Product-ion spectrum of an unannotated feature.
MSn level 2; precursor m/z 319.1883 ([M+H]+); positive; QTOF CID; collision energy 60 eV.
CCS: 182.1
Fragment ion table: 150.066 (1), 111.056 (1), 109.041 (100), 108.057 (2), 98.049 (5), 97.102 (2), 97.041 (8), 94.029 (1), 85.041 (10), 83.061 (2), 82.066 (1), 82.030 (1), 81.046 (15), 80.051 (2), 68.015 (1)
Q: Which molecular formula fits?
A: C15H22N6O2
Q: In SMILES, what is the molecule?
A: Cc1nnc(Cn2nnc(C(=O)NC(C)C3CCCC3)c2C)o1
